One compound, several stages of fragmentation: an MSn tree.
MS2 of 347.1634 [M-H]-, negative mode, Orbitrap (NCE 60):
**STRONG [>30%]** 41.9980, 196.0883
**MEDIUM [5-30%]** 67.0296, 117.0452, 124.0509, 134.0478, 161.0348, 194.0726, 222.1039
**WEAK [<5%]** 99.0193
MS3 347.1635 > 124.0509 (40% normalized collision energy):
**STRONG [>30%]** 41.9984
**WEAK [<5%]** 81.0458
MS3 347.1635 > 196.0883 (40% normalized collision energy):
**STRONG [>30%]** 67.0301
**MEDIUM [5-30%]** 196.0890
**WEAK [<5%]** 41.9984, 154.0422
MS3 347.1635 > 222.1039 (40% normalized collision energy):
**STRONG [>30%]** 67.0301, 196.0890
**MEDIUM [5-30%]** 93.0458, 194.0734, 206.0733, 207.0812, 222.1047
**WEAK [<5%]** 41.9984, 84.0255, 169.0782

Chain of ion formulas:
C16H20FN6O2- -(C11H14FN3O)-> C5H6N3O-
1. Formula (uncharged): C16H21FN6O2
2. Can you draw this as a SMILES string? CC(C)c1nc(N2CCN(C(=O)c3cn(C)cn3)CC2)[nH]c(=O)c1F
